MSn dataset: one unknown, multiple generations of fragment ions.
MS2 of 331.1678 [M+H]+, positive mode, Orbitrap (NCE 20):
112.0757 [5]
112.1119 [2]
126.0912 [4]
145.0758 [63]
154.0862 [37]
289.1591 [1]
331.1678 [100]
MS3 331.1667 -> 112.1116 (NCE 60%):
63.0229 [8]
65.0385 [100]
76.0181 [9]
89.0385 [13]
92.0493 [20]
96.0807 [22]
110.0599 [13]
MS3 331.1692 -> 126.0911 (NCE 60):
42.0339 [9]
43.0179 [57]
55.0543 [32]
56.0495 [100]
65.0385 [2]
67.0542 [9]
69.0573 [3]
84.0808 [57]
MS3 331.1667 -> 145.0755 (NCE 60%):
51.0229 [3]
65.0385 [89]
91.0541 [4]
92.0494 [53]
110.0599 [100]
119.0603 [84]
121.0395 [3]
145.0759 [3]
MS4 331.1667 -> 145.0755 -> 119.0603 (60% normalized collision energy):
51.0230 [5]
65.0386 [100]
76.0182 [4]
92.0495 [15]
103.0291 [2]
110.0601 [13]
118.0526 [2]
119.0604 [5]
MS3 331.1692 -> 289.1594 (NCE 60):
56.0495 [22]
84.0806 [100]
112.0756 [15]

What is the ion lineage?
C15H27N2O4S+ -(C8H13NO4S)-> C7H14N+
C15H27N2O4S+ -(C8H15NO3S)-> C7H12NO+
C15H27N2O4S+ -(C6H18O4S)-> C9H9N2+ -(C2H2)-> C7H7N2+
C15H27N2O4S+ -(C2H2O)-> C13H25N2O3S+
Chemical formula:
C15H26N2O4S
Structure, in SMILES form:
C1CC(C(=O)N2CCC(C)(C)S(=O)(=O)CC2)CN(C(C)=O)C1
